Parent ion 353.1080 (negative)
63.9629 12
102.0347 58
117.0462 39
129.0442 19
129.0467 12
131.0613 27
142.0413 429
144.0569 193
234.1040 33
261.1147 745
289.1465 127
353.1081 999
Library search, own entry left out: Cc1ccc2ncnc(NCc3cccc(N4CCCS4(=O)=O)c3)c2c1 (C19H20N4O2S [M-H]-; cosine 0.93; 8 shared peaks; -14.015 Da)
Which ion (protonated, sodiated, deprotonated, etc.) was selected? [M-H]-
Exact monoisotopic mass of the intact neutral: 354.1150
Formula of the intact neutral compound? C18H18N4O2S
Precursor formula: C18H17N4O2S-
Inferred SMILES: O=S1(=O)CCCN1c1cccc(CNc2ncnc3ccccc23)c1
MS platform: Bruker timsTOF Pro 2
Which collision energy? stepped 20/40/60 eV
CCS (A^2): 180.2
